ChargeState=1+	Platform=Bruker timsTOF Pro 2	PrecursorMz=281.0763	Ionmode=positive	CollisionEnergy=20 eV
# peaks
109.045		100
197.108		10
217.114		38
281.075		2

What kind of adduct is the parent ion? [M+H]+
Elemental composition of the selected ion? C13H14FN2O2S+
Major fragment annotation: 109.045 C7H6F+
Seeing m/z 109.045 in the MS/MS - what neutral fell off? C6H8N2O2S
Key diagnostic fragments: 109.045 = fluorobenzyl
Determine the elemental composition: C13H13FN2O2S
Anyone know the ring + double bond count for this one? 8
Can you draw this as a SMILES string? Cc1ccnc(NS(=O)(=O)Cc2ccc(F)cc2)c1
